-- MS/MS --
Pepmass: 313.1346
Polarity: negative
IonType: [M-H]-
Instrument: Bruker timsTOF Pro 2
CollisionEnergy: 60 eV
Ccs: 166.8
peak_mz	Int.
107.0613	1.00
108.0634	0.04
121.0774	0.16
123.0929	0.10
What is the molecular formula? C13H22N4O3S
Compound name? N-cyclopropyl-2-(N-methyl-5-tert-butyl-1H-pyrazole-4-sulfonamido)acetamide
Give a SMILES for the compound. CN(CC(=O)NC1CC1)S(=O)(=O)c1cn[nH]c1C(C)(C)C
